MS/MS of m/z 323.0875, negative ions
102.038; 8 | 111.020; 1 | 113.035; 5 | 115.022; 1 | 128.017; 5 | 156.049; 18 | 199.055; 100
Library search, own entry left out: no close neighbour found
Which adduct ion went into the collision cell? [M-H]-
Top-ranked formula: C15H17FN2O3S
Parent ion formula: C15H16FN2O3S-
What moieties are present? amide; phenol; benzene ring; thiazole; aryl fluoride
Canonical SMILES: Cc1sc(=O)n(CCC(=O)NCc2ccc(O)c(F)c2)c1C
Assigned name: 3-(4,5-dimethyl-2-oxo-2,3-dihydro-1,3-thiazol-3-yl)-N-[(3-fluoro-4-hydroxyphenyl)methyl]propanamide
Instrument: Bruker timsTOF Pro 2
CE: 20 eV
Collision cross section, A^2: 168.8
